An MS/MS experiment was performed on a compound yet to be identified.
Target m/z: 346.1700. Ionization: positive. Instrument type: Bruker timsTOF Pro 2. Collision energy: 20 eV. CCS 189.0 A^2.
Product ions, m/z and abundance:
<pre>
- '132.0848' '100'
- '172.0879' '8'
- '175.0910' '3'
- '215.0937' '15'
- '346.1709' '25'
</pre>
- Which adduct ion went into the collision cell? [M+H]+
- Which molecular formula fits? C17H23N5OS
- Structure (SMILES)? CC(NC(=O)N1CCSC(C)(C)C1)c1cccc(-n2cncn2)c1
